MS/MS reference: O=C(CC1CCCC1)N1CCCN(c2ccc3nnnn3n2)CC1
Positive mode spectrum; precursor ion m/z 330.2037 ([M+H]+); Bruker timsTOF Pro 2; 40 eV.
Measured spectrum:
80.050: 14 = C5H6N+, 82.065: 33 = C5H8N+, 83.086: 100 = C6H11+, 84.081: 31 = C5H10N+, 94.066: 23 = C6H8N+, 95.061: 16 = C5H7N2+, 109.076: 23 = C6H9N2+, 121.077: 61 = C7H9N2+, 135.092: 12 = C8H11N2+, 137.109: 9 = C8H13N2+, 154.124: 10 = C9H16NO+, 163.073: 28 = C6H7N6+, 164.120: 20, 180.139: 36 = C11H18NO+, 220.132: 14 = C9H14N7+, 330.203: 40
